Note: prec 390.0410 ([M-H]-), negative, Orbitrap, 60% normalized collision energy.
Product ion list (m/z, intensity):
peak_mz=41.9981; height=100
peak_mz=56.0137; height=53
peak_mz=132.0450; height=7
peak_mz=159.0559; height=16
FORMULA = C18H15Cl2N3O3
NAME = 4-chloro-N-{2-[3-(3-chlorophenyl)-1,2,4-oxadiazol-5-yl]ethyl}-3-methoxybenzamide
SMILES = COc1cc(C(=O)NCCc2nc(-c3cccc(Cl)c3)no2)ccc1Cl
